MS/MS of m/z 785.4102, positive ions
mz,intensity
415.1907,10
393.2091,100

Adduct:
[2M+H]+
What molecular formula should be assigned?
C23H25FN4O
Instrument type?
Bruker timsTOF Pro 2
Energy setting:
20 eV
Collision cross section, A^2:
275.2
